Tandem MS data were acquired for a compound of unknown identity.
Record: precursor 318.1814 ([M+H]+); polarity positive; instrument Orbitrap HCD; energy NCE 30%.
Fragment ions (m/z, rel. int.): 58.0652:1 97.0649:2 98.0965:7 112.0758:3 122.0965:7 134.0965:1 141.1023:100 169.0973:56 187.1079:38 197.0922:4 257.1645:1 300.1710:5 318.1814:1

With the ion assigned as [M+H]+, the free molecule has mass 318.1814 - 1.0073 = 317.1741.
Got 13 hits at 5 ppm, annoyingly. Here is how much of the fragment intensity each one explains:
C17H23N3O3 +0.6 ppm, 100%
C14H24FN3O4 -3.0 ppm, 97%
C11H24N7O2P +3.8 ppm, 79%
Formula C17H23N3O3 matches the most product ion signal (+0.6 ppm, 8 rings plus double bonds).
Explaining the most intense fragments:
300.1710 C17H22N3O2+, loss of water (H2O)
197.0922 C9H13N2O3+, loss of C8H11N
169.0973 C8H13N2O2+, loss of C9H11NO
141.1023 C7H13N2O+, loss of C10H11NO2
122.0965 C8H12N+, loss of C9H12N2O3
98.0965 C6H12N+, loss of C11H12N2O3
Interpreted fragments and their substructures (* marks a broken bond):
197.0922 *C(=O)CN1C(=O)NC(CC)(CC)C1=O
169.0973 *CN1C(=O)NC(CC)(CC)C1=O
122.0965 *Nc1cc(C)cc(C)c1
The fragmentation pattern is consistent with CCC1(CC)NC(=O)N(CC(=O)Nc2cc(C)cc(C)c2)C1=O, formula C17H23N3O3.
